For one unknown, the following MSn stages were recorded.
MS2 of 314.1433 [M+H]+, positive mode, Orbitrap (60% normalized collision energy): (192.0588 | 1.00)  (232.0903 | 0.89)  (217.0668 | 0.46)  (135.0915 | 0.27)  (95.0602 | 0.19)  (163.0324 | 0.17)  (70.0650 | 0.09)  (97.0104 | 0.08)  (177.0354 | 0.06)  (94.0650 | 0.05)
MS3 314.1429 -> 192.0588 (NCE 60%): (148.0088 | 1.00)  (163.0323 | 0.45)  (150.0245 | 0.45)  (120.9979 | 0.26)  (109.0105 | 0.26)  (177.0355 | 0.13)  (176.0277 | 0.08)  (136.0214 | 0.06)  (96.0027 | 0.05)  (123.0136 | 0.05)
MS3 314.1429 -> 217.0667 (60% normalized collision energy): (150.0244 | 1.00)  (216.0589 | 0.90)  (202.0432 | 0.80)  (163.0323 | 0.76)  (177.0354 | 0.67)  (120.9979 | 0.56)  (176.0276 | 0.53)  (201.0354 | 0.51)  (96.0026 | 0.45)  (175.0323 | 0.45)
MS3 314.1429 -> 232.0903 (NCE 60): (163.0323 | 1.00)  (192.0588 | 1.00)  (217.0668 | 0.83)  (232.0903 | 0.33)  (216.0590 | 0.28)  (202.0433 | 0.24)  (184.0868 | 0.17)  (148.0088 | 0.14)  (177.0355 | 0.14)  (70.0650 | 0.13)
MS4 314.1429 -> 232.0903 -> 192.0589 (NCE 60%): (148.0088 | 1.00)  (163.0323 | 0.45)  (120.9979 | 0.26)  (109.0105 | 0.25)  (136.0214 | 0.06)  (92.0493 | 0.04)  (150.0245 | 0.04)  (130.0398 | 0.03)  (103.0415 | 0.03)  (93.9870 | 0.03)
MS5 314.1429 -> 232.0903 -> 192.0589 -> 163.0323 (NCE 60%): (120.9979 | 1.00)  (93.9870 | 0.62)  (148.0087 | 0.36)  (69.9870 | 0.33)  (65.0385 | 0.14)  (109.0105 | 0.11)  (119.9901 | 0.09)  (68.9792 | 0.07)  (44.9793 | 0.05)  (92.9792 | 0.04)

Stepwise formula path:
C16H20N5S+ -(C7H10N2)-> C9H10N3S+
C16H20N5S+ -(C5H9N2)-> C11H11N3S+
C16H20N5S+ -(C4H6N2)-> C12H14N3S+ -(C3H4)-> C9H10N3S+ -(CH3N)-> C8H7N2S+
Molecular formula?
C16H19N5S
Top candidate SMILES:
CCc1cc2c(N3CC(Cn4cc(C)cn4)C3)ncnc2s1
